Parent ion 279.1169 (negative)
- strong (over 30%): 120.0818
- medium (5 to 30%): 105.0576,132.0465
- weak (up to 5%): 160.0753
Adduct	[M-H]-
Neutral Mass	280.1245
Formula	C14H20N2O2S
Rdbe	6
Groups	amide; tertiary amine; benzene ring
Smiles	CCc1cccc(NC(=O)CN2CCS(=O)CC2)c1
Name	N-(3-ethylphenyl)-2-(1-oxo-1lambda4-thiomorpholin-4-yl)acetamide
Instrument	Bruker timsTOF Pro 2
Collision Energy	60 eV
Ccs	171.8
